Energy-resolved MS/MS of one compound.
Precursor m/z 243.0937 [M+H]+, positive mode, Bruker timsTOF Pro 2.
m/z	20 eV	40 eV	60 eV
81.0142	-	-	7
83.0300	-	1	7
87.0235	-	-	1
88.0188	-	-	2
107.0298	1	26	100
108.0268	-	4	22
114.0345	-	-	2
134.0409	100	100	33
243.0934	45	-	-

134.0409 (C8H5FN+) dominates at low energy and 107.0298 (C7H4F+) at high energy.
Elemental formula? C14H11FN2O. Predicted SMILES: Cc1ccn(Cc2ccc(C#N)cc2F)c(=O)c1.
